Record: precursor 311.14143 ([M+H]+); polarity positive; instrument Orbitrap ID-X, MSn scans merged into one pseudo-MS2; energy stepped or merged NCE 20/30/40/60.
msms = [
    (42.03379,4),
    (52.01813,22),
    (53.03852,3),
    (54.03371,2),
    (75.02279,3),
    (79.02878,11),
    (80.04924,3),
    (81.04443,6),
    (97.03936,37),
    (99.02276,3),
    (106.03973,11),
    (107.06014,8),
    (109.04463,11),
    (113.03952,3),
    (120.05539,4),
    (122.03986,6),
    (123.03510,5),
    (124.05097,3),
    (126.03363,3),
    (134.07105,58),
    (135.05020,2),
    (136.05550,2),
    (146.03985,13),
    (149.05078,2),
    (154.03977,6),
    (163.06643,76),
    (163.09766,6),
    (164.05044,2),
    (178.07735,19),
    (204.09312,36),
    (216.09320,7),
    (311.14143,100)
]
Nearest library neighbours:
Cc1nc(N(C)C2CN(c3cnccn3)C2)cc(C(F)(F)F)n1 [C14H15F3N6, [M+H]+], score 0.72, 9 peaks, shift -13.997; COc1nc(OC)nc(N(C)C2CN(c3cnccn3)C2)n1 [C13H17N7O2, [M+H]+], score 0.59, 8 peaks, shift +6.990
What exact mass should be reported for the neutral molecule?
310.1342
Which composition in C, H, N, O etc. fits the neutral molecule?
C16H15FN6
What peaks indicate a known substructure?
109.04463 = fluorobenzyl
Groups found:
benzene ring; pyrimidine; aryl fluoride
Structure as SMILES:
c1cc(F)cc2c(N(C)C3CN(c4cnccn4)C3)ncnc12
